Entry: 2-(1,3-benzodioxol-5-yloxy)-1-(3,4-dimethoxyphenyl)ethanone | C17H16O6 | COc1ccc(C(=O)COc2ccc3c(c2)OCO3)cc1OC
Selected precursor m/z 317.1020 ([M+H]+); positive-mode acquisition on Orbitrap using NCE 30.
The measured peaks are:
| mass/charge | RA | Ion |
| --- | --- | --- |
| 124.0515 | 0.048 | C7H8O2+ |
| 137.0231 | 0.142 | C7H5O3+ |
| 138.0669 | 0.040 | C8H10O2+ |
| 149.0231 | 0.050 | C8H5O3+ |
| 151.0387 | 0.185 | C8H7O3+ |
| 151.0749 | 0.147 | C9H11O2+ |
| 165.0544 | 0.158 | C9H9O3+ |
| 179.0704 | 0.093 | C10H11O3+ |
| 180.0780 | 1.000 | C10H12O3+ |
| 271.0969 | 0.184 | C16H15O4+ |
